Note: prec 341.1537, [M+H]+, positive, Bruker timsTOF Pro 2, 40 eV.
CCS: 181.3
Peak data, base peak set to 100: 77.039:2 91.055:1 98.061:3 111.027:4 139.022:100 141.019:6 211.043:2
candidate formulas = C16H24N2O4S (+2.2 ppm), C14H21FN6OS (-5.1 ppm), C14H27ClFN2O2P (-5.4 ppm); 60 CHNOPSFCl formulas within 10 ppm
formula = C16H24N2O4S
fragments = 139.022 C7H7OS+, 111.027 C6H7S+
groups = amide, sulfone, benzene ring
smiles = CCCNC(=O)C(C)NC(=O)CCS(=O)(=O)c1ccc(C)cc1
name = 2-[3-(4-methylbenzenesulfonyl)propanamido]-N-propylpropanamide
